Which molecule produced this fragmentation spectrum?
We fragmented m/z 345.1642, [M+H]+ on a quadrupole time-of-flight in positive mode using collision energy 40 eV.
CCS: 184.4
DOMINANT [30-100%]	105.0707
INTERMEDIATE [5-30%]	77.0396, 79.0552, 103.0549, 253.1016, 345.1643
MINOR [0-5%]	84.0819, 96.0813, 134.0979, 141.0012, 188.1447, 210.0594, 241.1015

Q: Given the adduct [M+H]+, what is the neutral mass? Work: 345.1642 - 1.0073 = 344.1569 Da.
62 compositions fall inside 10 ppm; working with C19H24N2O2S (+3.1 ppm; RDBE 9).
So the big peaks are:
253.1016 C12H17N2O2S+, loss of toluene (C7H8)
105.0707 C8H9+, loss of C11H16N2O2S
103.0549 C8H7+, loss of C11H18N2O2S
79.0552 C6H7+, loss of C13H18N2O2S
77.0396 C6H5+, loss of C13H20N2O2S; phenyl
Substructures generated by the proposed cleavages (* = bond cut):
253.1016 *CN1CCC(CNS(=O)(=O)c2ccccc2)C1
105.0707 *CCc1ccccc1
103.0549 *CCc1ccccc1
Final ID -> O=S(=O)(NCC1CCN(CCc2ccccc2)C1)c1ccccc1 | C19H24N2O2S
